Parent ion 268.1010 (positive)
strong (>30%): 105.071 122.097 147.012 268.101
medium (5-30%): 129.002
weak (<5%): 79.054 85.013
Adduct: [M+H]+
Neutral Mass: 267.0929
Formula: C13H17NO3S
Fragments: 147.012 C5H7O3S+; 129.002 C5H5O2S+; 122.097 C8H12N+; 105.071 C8H9+
Groups: amide; sulfone; benzene ring
Smiles: O=C(NCCc1ccccc1)C1CCS(=O)(=O)C1
Instrument: Bruker timsTOF Pro 2
Collision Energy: 20 eV
